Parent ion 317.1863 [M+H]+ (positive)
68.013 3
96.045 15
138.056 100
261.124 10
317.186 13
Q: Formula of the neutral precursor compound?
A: C18H24N2O3
Q: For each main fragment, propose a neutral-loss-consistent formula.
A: 261.124 C14H17N2O3+; 138.056 C7H8NO2+; 96.045 C5H6NO+
Q: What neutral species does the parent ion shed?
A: C4H8 (butene) to 261.124
Q: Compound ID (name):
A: N-(5-tert-butyl-2-methoxyphenyl)-3-ethyl-5-methyl-1,2-oxazole-4-carboxamide
Q: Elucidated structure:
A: CCc1noc(C)c1C(=O)Nc1cc(C(C)(C)C)ccc1OC
Q: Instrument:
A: Bruker timsTOF Pro 2
Q: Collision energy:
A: 20 eV
Q: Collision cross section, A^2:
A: 180.3
